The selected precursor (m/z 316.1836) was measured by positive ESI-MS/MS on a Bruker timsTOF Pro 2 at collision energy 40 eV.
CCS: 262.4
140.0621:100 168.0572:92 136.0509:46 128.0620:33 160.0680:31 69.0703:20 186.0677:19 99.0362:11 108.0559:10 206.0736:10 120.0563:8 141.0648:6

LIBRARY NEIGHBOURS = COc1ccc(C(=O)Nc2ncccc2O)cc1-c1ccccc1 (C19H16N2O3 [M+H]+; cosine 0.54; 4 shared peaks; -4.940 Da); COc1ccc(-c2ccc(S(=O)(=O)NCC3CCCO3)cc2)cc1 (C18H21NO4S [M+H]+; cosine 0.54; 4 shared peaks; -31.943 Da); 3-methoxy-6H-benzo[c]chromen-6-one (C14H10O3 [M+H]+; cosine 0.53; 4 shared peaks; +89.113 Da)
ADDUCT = [M+H]+
FORMULA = C15H23F2N3O2
SMILES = CCC1CCCCC1OCC(=O)Nc1c(C(F)F)n[nH]c1C
